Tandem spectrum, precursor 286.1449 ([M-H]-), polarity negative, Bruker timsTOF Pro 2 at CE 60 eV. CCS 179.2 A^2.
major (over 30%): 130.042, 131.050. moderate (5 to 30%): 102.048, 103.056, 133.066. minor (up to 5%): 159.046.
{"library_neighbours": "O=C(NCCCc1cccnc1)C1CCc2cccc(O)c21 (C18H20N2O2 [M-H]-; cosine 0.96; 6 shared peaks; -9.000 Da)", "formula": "C17H21NO3", "precursor_ion": "C17H20NO3-", "fragments": "131.050 C9H7O-, 130.042 C9H6O-, 103.056 C8H7-", "groups": "amide; phenol; alcohol; benzene ring; piperidine", "name": "rac-3-[(1R,6S)-1-(hydroxymethyl)-2-azabicyclo[4.1.0]heptane-2-carbonyl]-2,3-dihydro-1H-inden-4-ol", "smiles": "c1cc(O)c2c(c1)CCC2C(=O)N1CCCC2CC21CO"}
